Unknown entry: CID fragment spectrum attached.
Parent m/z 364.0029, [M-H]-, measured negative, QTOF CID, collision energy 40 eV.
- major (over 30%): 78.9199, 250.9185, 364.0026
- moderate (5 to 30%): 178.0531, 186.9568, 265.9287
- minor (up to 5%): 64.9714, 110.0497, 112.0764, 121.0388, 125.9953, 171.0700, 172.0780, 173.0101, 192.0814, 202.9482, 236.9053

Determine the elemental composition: C13H17BrFNO3S
Which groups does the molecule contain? sulfonamide; benzene ring; aryl fluoride; aryl bromide
Resolved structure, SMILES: O1CCC(NS(=O)(=O)c2cc(Br)c(F)cc2C)C1CC
